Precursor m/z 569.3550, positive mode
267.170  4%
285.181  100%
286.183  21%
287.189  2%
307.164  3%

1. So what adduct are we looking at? [2M+H]+
2. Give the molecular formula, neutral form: C14H24N2O4
3. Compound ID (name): 4-methyl-2-{[(1-methyl-2-oxopiperidin-4-yl)formamido]methyl}pentanoic acid
4. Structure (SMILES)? CC(C)CC(CNC(=O)C1CCN(C)C(=O)C1)C(=O)O
5. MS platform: Bruker timsTOF Pro 2
6. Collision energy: 20 eV
7. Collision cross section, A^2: 234.6
